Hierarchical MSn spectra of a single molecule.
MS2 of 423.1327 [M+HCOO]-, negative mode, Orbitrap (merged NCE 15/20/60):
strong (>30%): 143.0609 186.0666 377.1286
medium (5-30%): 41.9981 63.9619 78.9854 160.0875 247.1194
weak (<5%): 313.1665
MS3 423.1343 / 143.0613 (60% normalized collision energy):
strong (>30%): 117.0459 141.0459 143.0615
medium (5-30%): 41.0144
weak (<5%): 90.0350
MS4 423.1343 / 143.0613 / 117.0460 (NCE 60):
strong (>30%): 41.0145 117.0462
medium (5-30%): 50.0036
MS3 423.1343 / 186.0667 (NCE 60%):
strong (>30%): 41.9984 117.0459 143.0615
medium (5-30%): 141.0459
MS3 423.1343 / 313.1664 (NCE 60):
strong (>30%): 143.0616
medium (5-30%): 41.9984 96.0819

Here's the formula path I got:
C18H23N4O6S-, minus C9H16N2O6S gives C9H7N2-, minus C2H2 gives C7H5N2-
C18H23N4O6S-, minus C8H15NO5S gives C10H8N3O-
C18H23N4O6S-, minus CH2O4S gives C17H21N4O2-
1. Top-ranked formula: C17H22N4O4S
2. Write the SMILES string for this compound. CC(NC(=O)N1CCOC2(CCS(=O)(=O)C2)C1)c1nc2ccccc2[nH]1
